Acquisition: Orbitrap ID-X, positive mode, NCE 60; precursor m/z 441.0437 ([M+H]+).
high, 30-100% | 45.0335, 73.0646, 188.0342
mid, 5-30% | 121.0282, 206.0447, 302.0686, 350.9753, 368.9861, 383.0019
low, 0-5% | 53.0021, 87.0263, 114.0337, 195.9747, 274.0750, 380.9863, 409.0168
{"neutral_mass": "440.0372", "fragments": "368.9861 C17H10BrN2O3+, 350.9753 C17H8BrN2O2+, 302.0686 C18H10N2O3+, 73.0646 C4H9O+, 45.0335 C2H5O+", "formula": "C21H17BrN2O4", "rdbe": "14", "smiles": "COCCCn1c(-c2ccc(Br)cc2)nc2oc3ccccc3c(=O)c2c1=O"}
